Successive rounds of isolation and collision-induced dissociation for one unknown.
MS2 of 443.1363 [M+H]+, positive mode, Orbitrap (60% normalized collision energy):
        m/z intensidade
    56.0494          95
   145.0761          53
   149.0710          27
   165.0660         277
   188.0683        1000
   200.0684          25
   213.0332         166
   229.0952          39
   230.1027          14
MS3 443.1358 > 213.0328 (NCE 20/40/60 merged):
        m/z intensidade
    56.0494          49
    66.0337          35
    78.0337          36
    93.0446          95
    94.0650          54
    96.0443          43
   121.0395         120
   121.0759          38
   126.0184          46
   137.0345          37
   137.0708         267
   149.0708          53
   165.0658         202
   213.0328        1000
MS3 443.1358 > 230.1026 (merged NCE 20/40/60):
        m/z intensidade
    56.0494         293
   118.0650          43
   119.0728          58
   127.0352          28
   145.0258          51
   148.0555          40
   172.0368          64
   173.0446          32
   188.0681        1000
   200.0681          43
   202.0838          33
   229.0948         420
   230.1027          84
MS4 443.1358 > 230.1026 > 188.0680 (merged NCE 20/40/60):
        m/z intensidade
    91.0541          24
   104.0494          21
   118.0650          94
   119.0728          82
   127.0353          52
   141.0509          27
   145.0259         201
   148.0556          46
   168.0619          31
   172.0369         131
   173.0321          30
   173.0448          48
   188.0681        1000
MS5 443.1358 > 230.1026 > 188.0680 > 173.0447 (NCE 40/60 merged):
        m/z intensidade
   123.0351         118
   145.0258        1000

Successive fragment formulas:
C19H22F3N4O3S+ -(C11H13F3N2)-> C8H9N2O3S+
{"formula": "C19H21F3N4O3S", "smiles": "O=C1NCCCn2cc(S(=O)(=O)N3CCN(c4cccc(C(F)(F)F)c4)CC3)cc21", "name": "8-({4-[3-(TRIFLUOROMETHYL)PHENYL]PIPERAZIN-1-YL}SULFONYL)-1H,2H,3H,4H,5H-PYRROLO[1,2-A][1,4]DIAZEPIN-1-ONE"}
